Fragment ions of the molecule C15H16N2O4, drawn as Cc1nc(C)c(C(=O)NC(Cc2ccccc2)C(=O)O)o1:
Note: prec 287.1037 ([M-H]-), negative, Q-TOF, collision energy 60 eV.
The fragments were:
77.0393 5
82.0298 47
91.0547 12
96.0459 100
103.0553 6
116.0503 30
118.0667 12
